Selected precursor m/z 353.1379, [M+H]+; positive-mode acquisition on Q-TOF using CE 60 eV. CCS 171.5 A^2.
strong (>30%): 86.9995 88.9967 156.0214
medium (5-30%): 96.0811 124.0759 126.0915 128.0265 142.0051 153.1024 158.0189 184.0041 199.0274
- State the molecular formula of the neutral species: C16H21ClN4O3
- What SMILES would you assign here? COc1ncc(CNC(=O)N2CCCC3C(=O)N(C)CC32)cc1Cl
